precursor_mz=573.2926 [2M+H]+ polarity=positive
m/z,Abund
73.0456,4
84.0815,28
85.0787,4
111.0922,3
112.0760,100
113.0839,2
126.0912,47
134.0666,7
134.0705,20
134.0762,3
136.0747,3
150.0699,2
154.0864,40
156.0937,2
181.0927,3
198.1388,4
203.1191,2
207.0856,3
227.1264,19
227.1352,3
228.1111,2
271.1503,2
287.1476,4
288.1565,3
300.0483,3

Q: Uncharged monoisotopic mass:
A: 286.1430
Q: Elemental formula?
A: C15H18N4O2
Q: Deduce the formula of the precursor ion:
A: C30H37N8O4+
Q: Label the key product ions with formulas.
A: 154.0864 C8H12NO2+, 134.0705 C7H8N3+, 126.0912 C7H12NO+, 112.0760 C6H10NO+, 84.0815 C5H10N+
Q: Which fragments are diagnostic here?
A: 84.0815 = tetrahydropyridinium (piperidine type)
Q: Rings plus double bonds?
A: 9
Q: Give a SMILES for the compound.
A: CC(=O)N1CCCC(C(=O)Nc2ccc3c[nH]nc3c2)C1
Q: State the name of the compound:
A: 1-acetyl-N-(2H-indazol-6-yl)piperidine-3-carboxamide
Q: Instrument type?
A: Bruker timsTOF Pro 2
Q: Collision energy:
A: 60 eV
Q: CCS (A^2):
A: 236.0
